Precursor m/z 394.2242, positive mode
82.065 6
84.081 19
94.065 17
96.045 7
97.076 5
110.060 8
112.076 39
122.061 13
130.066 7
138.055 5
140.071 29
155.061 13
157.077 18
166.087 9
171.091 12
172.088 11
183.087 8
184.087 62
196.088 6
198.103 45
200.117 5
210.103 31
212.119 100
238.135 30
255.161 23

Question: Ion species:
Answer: [M+H]+
Question: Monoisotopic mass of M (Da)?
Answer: 393.2165
Question: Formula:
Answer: C22H27N5O2
Question: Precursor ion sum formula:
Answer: C22H28N5O2+
Question: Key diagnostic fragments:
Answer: 84.081 = tetrahydropyridinium (piperidine type)
Question: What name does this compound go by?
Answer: 1-methyl-4-[4-(6-phenylpyridazin-3-yl)-1,4-diazepane-1-carbonyl]piperidin-2-one
Question: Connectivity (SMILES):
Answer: CN1CCC(C(=O)N2CCCN(c3ccc(-c4ccccc4)nn3)CC2)CC1=O
Question: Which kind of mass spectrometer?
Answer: Bruker timsTOF Pro 2
Question: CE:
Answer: 60 eV
Question: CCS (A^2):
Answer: 186.4
